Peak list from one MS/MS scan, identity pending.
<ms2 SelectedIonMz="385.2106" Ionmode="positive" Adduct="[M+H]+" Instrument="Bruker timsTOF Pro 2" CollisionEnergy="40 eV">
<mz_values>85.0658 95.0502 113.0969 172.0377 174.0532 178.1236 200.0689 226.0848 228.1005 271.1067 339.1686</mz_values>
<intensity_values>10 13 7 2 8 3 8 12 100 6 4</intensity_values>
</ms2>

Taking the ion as [M+H]+, the neutral mass is 385.2106 - 1.0073 = 384.2033 Da.
10 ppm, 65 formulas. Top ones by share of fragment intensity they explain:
C15H25FN8O3 -0.1 ppm, 100%
C17H28F4N2O3 -0.7 ppm, 100%
C20H27F3N2O2 +2.2 ppm, 100%
C18H24N8O2 +2.9 ppm, 100%
C22H28N2O4 -4.1 ppm, 100%
Equally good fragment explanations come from C20H27F3N2O2 and C18H24N8O2. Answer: C20H27F3N2O2, with +2.2 ppm error and RDBE 7.
Explaining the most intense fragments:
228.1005 C12H13F3N+, loss of C8H15NO2
226.0848 C12H11F3N+, loss of C8H17NO2
200.0689 C10H9F3N+, loss of C10H19NO2
174.0532 C8H7F3N+, loss of C12H21NO2
85.0658 C5H9O+, loss of C15H19F3N2O
Confirmed: C(C)OC1(C(=O)NC2CCN(c3cccc(C(F)(F)F)c3)CC2)CCCC1 (C20H27F3N2O2).
